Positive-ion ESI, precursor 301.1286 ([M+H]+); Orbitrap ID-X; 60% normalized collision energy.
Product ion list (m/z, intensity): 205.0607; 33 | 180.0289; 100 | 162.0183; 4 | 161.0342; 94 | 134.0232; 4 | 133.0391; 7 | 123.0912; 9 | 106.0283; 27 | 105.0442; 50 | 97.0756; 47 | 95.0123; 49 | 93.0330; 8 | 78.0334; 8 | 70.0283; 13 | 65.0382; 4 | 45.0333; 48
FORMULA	C15H16N4O3
SMILES	c1ccoc1-c1cc(C(=O)NCCn2nc(C)cc2C)no1
